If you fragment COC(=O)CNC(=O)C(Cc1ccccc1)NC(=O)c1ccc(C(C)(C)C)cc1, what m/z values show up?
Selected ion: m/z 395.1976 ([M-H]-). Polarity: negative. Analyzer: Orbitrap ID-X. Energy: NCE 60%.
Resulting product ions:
**Major (over 30%)** 41.9979 [CNO-],186.0545 [C11H8NO2-]
**Moderate (5 to 30%)** 115.0543 [C9H7-],131.0492 [C9H7O-],142.0651 [C10H8N-],158.0597 [C10H8NO-],176.1066 [C11H14NO-]
**Minor (up to 5%)** 84.0083 [C3H2NO2-],140.0493 [C10H6N-],200.1060,216.1019 [C13H14NO2-]
